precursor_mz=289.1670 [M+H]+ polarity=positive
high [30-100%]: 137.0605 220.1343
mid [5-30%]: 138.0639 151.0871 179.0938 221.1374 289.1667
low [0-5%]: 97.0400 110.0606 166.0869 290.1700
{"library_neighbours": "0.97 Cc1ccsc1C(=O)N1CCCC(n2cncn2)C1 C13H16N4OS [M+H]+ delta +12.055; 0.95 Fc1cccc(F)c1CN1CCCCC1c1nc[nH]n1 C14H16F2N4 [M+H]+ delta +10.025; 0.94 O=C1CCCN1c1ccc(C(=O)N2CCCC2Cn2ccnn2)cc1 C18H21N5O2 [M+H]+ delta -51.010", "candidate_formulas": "C15H20N4O2 (+3.8 ppm), C10H20F4N4O (+8.3 ppm), C10H18F2N8 (-8.8 ppm); 17 CHNOPSFCl formulas within 10 ppm", "formula": "C15H20N4O2", "fragments": "220.1343 C13H18NO2+, 179.0938 C8H11N4O+, 137.0605 C8H9O2+", "rdbe": "8", "smiles": "c1cn(C2CCN(C(=O)c3cc(C)c(CC)o3)CC2)nn1", "instrument": "Bruker timsTOF Pro 2", "collision_energy": "20 eV", "ccs": "167.8"}
